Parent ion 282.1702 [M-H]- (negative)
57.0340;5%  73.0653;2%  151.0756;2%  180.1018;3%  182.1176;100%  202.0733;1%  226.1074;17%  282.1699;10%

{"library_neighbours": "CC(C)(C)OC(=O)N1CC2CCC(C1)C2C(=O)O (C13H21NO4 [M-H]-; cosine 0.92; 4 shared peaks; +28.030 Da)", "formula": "C15H25NO4", "fragments": "226.1074 C11H16NO4-, 182.1176 C10H16NO2-, 57.0340 C3H5O-", "groups": "carboxylic acid; carbamate", "smiles": "CC(C)(C)OC(=O)N1CC2(CCC(CC(=O)O)CC2)C1", "instrument": "Orbitrap ID-X", "collision_energy": "NCE 45%"}
